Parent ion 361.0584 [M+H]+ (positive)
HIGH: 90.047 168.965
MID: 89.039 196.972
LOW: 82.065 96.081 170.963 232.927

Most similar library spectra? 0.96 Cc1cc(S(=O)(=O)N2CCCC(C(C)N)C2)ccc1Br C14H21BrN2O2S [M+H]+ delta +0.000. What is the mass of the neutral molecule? 360.0507. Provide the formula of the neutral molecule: C14H21BrN2O2S. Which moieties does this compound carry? primary amine, sulfonamide, benzene ring, piperidine, aryl bromide. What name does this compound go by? 1-[1-(2-bromo-5-methylbenzenesulfonyl)piperidin-3-yl]ethan-1-amine. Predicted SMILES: Cc1ccc(Br)c(S(=O)(=O)N2CCCC(C(C)N)C2)c1. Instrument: Bruker timsTOF Pro 2. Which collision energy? 60 eV. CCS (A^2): 171.6.
